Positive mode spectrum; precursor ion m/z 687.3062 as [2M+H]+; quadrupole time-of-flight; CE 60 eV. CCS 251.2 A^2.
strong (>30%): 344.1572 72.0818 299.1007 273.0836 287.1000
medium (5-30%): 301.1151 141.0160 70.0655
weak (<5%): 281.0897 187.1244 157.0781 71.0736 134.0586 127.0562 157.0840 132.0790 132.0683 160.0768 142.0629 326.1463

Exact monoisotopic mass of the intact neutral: 343.1496. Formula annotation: C19H19F2N3O. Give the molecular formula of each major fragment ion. 344.1572 C19H20F2N3O+, 273.0836 C15H11F2N2O+, 72.0818 C4H10N+. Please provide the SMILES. CN(C)CCn1ccc2cc(NC(=O)c3c(F)cccc3F)ccc21.
